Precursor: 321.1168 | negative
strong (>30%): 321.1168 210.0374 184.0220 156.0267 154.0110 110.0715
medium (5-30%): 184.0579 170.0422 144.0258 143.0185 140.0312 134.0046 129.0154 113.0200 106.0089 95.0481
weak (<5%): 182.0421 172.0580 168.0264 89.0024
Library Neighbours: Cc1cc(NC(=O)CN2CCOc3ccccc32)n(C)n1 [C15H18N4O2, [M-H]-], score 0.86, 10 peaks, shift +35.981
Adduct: [M-H]-
Formula: C15H16F2N4O2
Rdbe: 9
Smiles: Cc1cc(NC(=O)CN2CCOc3cc(F)c(F)cc32)n(C)n1
Instrument: Bruker timsTOF Pro 2
Collision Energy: stepped 20/40/60 eV
Ccs: 174.8
